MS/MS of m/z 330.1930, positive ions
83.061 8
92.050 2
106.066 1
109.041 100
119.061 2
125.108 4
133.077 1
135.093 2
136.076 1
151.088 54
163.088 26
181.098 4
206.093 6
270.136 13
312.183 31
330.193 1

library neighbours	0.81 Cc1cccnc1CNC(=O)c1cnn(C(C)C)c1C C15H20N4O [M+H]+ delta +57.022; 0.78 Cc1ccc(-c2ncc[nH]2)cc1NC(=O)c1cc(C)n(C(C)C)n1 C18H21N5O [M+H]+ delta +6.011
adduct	[M+H]+
candidate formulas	C11H29Cl2N7 (-1.3 ppm), C17H23N5O2 (+1.7 ppm), C11H28ClN5O4 (+8.3 ppm); 26 CHNOPSFCl formulas within 10 ppm
formula	C17H23N5O2
neutral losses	H2O (water) to 312.183
smiles	Cc1nn(C(C)C)cc1C(=O)Nc1ccc(N2CCOCC2)cn1
instrument	Bruker timsTOF Pro 2
collision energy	40 eV
ccs	188.0
